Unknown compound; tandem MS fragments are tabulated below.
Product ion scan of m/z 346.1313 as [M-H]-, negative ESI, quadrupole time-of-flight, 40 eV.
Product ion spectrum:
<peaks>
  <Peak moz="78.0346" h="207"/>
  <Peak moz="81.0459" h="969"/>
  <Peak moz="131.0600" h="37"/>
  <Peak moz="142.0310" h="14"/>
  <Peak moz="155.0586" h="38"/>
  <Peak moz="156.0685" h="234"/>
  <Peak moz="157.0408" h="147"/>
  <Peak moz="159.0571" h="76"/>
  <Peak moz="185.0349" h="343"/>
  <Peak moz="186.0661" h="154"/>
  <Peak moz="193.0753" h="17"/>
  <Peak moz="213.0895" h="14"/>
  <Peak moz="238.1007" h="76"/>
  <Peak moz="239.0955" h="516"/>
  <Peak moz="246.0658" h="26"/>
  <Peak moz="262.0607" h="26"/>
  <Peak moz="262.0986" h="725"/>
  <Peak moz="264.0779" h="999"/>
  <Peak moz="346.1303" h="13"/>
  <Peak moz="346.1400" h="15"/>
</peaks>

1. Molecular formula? C19H17N5O2
2. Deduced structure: Cc1cc(C(=O)Nc2ccc3c(c2)CCN3C(=O)c2cccnc2)[nH]n1
